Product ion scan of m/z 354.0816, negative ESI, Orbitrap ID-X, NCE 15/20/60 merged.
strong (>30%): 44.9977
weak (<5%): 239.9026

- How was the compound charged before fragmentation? [M+HCOO]-
- Determine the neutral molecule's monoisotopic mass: 309.0837
- Candidate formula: C13H10F3N5O
- Elemental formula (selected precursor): C14H11F3N5O3-
- Tentative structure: Cn1nnc2c(=O)n(Cc3ccc(C(F)(F)F)cc3)cnc21
